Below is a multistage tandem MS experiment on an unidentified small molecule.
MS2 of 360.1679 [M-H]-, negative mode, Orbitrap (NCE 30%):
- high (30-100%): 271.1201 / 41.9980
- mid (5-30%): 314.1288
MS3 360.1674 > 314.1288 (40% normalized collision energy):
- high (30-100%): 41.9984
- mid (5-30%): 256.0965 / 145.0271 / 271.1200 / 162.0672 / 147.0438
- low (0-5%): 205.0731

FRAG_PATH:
C17H22N5O4- -(H4N3)-> C17H18N2O4-
1. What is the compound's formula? C17H23N5O4
2. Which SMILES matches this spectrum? c1(=O)[nH]n(C)c2nc(C)cc(C(=O)N3CCC(NC(=O)OCC)CC3)c12
